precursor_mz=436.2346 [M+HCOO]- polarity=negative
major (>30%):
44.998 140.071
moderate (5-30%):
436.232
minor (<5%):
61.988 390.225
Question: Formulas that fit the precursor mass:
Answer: C22H33NO5 (+1.3 ppm), C23H29N5O (-2.1 ppm), C12H31F2N7O5 (+2.4 ppm), C20H38FNOS2 (-3.8 ppm), C23H34FNOS (+4.8 ppm); 16 CHNOPSFCl formulas within 5 ppm
Question: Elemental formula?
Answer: C22H33NO5
Question: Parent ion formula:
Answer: C23H34NO7-
Question: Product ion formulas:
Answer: 140.071 C7H10NO2-, 44.998 CHO2-
Question: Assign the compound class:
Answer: Organoheterocyclic compounds > Naphthofurans
Question: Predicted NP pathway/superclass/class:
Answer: Terpenoids; Sesquiterpenoids
Question: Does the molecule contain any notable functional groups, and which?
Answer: ester, lactone, amide
Question: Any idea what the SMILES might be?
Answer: CC(=O)NC(C(=O)OC1CCC(C)(C)C2CCC3=C(COC3=O)C12C)C(C)C
Question: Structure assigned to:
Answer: Purpuride
Question: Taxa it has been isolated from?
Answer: Penicillium purpurogenum
Question: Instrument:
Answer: Orbitrap ID-X
Question: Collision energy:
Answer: 15% (normalized)
